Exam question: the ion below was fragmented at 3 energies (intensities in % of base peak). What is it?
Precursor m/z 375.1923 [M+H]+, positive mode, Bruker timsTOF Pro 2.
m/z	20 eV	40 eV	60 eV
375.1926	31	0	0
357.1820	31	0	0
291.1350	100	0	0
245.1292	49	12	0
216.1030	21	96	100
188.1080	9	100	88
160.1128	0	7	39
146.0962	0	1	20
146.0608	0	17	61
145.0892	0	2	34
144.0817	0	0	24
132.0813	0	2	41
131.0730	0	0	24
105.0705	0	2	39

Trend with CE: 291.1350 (C15H19N2O4+) dominant early, 216.1030 (C13H14NO2+) dominant late.
formula	C20H26N2O5
smiles	Cc1ccc(N2CCC(C(=O)N(CC(=O)O)C3CCOCC3)C2=O)cc1C
